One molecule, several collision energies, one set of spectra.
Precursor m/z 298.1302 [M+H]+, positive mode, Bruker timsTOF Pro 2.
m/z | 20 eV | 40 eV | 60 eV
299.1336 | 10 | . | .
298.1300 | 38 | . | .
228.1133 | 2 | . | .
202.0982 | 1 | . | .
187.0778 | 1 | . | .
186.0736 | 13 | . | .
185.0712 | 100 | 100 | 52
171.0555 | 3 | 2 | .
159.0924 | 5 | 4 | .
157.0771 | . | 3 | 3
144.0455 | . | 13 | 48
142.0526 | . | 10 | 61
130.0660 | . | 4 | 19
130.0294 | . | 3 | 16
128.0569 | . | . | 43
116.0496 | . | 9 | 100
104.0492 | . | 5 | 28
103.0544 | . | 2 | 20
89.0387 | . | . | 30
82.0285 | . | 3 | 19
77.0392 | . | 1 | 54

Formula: C15H15N5O2
Smiles: CC(NC(=O)c1cn(C)nc1-c1ccccc1)c1ncon1
